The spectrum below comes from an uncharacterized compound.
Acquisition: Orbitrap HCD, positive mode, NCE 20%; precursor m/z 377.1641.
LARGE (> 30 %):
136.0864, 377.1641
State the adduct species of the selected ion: [M+H]+
Write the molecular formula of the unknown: C16H18F2N8O
Which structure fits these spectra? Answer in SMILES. n1(CC(F)F)nccc1C(=O)Nc1cnn(Cc2nnc3n2CCCC3)c1
